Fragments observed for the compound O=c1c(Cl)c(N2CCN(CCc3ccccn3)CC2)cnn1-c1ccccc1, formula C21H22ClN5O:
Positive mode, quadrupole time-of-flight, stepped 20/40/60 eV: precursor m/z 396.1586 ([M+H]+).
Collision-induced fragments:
70.0657 [11] (C4H8N+)
77.0388 [13] (C6H5+)
98.0848 [4] (C5H10N2+)
105.0456 [7]
106.0657 [4] (C7H8N+)
145.0398 [3]
155.0140 [3]
198.0574 [8]
232.0272 [7] (C11H7ClN3O+)
253.1082 [3] (C14H13N4O+)
260.0586 [22] (C13H11ClN3O+)
267.1248 [11] (C15H15N4O+)
268.1318 [32]
288.0776 [12] (C14H13ClN4O+)
303.1011 [100] (C15H16ClN4O+)
396.1595 [77] (C21H23ClN5O+)
Ion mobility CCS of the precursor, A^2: 201.9
